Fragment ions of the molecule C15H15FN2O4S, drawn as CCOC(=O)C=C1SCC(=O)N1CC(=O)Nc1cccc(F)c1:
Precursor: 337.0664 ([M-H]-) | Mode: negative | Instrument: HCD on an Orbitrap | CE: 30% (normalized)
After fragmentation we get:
217.041 (int. 100)
226.017 (int. 58) = C9H8NO4S-
186.022 (int. 50) = C7H8NO3S-
153.996 (int. 45) = C6H4NO2S-
263.083 (int. 35) = C13H12FN2O3-
129.996 (int. 24) = C4H4NO2S-
112.040 (int. 16) = C5H6NO2-
184.006 (int. 14) = C7H6NO3S-
